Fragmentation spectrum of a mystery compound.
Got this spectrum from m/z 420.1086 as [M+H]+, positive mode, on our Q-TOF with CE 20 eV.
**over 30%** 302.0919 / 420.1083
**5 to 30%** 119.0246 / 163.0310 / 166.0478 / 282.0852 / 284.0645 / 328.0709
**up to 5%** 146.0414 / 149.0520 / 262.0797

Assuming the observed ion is [M+H]+, M is 420.1086 - 1.0073 = 419.1013 Da.
Q: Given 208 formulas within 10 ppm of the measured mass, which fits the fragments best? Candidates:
C16H17N7O5S +0.3 ppm, 100%
C22H15F2N5S -0.7 ppm, 100%
C16H14F5N5O3 -0.9 ppm, 100%
C19H13F4N5O2 +1.9 ppm, 100%
Fragment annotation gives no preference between C19H13F4N5O2 and C16H17N7O5S; C19H13F4N5O2 is the formula (+1.9 ppm, RDBE 14).
Product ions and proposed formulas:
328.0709 C14H10F4N3O2+, loss of C5H4N2
284.0645 C12H9F3N3O2+, loss of C7H5FN2
282.0852 C13H11F3N3O+, loss of C6H3FN2O
166.0478 C6H7F3NO+, loss of C13H7FN4O
The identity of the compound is c1cc(F)ccc1-c1noc(C2(C(F)(F)F)CCN(C(=O)c3ccc(C#N)[nH]3)C2)n1, formula C19H13F4N5O2.
